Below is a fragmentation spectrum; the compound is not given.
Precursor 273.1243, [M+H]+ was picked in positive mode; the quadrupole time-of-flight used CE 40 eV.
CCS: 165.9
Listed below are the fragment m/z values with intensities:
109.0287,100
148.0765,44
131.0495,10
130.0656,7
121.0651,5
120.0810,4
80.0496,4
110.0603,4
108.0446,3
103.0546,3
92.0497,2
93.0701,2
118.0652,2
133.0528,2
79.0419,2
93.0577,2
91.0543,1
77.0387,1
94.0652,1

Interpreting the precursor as [M+H]+ gives M = 273.1243 - 1.0073, i.e. 272.1170 Da.
28 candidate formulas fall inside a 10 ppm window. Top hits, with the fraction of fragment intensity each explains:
C12H17FN2O4 -0.8 ppm, 91%
C15H16N2O3 +3.4 ppm, 100%
C9H17N6O2P +7.2 ppm, 100%
C12H20N2O3S -9.0 ppm, 91%
Parsimony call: C15H16N2O3 (+3.4 ppm, RDBE 9) beats C9H17N6O2P, which covers the fragments equally but needs more heteroatom kinds.
Which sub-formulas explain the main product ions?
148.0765 C9H10NO+, loss of C6H7NO2
131.0495 C9H7O+, loss of C6H10N2O2
130.0656 C9H8N+, loss of C6H9NO3
121.0651 C8H9O+, loss of C7H8N2O2
109.0287 C6H5O2+, loss of C9H12N2O
Bond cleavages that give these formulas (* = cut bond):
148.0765 *C1CCOC1c1cccnc1
109.0287 *C(=O)c1ccoc1C
Final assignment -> 2-methyl-N-[(2R,3S)-2-(pyridin-3-yl)oxolan-3-yl]furan-3-carboxamide, C15H16N2O3, Cc1occc1C(=O)NC1CCOC1c1cccnc1
